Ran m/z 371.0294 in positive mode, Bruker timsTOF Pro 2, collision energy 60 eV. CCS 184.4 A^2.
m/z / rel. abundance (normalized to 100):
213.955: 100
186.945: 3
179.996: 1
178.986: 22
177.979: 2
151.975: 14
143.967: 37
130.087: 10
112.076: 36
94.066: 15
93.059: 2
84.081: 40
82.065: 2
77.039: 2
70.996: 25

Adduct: [M+H]+
Fragments: 213.955 C8H5ClNS2+, 112.076 C6H10NO+, 84.081 C5H10N+
Diagnostic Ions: 84.081 = tetrahydropyridinium (piperidine type)
Formula: C15H15ClN2O3S2
Rdbe: 9
Groups: carboxylic acid, amide, piperidine, thiophene, thiazole, aryl chloride
Smiles: O=C(O)C1CCN(C(=O)Cc2csc(-c3ccc(Cl)s3)n2)CC1
Name: 1-{2-[2-(5-chlorothiophen-2-yl)-1,3-thiazol-4-yl]acetyl}piperidine-4-carboxylic acid
